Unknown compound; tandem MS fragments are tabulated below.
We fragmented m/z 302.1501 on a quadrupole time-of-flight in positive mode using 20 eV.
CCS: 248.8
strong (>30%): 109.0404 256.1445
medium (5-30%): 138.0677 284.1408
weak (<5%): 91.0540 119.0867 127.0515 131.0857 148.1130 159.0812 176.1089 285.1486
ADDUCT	[M+H]+
FORMULA	C16H19N3O3
GROUPS	carboxylic acid, amide, benzene ring, pyrazole
NAME	2-{[(1-methyl-1H-pyrazol-4-yl)formamido]methyl}-2-phenylbutanoic acid
SMILES	CCC(CNC(=O)c1cnn(C)c1)(C(=O)O)c1ccccc1
